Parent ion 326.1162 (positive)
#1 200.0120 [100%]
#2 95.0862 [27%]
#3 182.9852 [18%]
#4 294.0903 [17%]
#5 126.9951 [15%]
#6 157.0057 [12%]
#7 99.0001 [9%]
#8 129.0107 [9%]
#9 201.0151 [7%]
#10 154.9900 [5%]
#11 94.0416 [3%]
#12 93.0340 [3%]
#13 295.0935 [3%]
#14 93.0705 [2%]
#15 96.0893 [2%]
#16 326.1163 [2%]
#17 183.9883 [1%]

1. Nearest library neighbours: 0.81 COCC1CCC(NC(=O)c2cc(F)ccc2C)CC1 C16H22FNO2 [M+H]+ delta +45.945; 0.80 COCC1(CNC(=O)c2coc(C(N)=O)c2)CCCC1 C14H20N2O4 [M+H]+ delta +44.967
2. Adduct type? [M+H]+
3. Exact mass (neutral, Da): 325.1081
4. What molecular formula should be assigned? C16H20ClNO4
5. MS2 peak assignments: 294.0903 C15H17ClNO3+, 200.0120 C8H7ClNO3+, 182.9852 C8H4ClO3+, 157.0057 C7H6ClO2+, 129.0107 C6H6ClO+, 126.9951 C6H4ClO+, 99.0001 C5H4Cl+, 95.0862 C7H11+
6. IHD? 7
7. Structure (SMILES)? COCCC1(NC(=O)c2cc(Cl)c3c(c2)OCO3)CCCC1
8. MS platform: Bruker timsTOF Pro 2
9. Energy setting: 20/40/60 eV combined
10. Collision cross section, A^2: 173.9
